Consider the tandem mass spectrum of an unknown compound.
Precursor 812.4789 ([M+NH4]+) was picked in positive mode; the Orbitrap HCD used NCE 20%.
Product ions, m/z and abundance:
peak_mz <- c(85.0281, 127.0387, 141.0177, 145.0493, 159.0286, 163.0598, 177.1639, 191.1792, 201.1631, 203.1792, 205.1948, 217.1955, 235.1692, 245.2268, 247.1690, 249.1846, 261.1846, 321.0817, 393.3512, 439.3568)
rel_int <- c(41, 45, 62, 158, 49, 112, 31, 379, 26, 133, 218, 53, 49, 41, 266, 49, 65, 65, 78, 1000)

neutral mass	794.4453
precursor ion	C42H70NO14+
formula	C42H66O14
rdbe	10
groups	carboxylic acid; alcohol; glycoside
smiles	C12(C)CCC(OC3OC(C(=O)O)C(O)C(O)C3OC3OC(CO)C(O)C(O)C3O)C(C)(C)C1CCC1(C)C2CC=C2C3CC(C)(C)CCC3(C(=O)O)CCC21C
name	Zingibroside R1
reported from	Hedera taurica, Panax japonicus
